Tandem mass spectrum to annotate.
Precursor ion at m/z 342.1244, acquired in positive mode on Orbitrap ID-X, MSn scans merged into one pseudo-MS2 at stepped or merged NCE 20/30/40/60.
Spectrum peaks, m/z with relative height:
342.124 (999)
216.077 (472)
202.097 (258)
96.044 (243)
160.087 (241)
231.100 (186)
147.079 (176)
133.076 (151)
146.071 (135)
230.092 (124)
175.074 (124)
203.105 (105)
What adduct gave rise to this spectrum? [M+H]+. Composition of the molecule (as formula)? C18H16FN3O3. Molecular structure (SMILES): Cc1nc2ccccn2c(=O)c1NC(=O)C(C)Oc1ccccc1F.
